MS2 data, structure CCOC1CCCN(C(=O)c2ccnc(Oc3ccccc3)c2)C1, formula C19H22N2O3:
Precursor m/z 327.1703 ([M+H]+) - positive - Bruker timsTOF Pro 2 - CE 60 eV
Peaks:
peakList = {77.0401: (27, "C6H5+"), 78.0349: (25, "C5H4N+"), 79.0424: (8, "C5H5N+"), 84.0820: (23, "C5H10N+"), 96.0453: (10, "C5H6NO+"), 104.0503: 44, 115.0553: 100, 142.0658: (50, "C10H8N+"), 143.0736: (34, "C10H9N+"), 144.0810: (26, "C10H10N+"), 170.0614: (43, "C11H8NO+"), 171.0689: (81, "C11H9NO+"), 172.0764: (58, "C11H10NO+"), 185.0844: 9, 227.0823: (8, "C13H11N2O2+")}
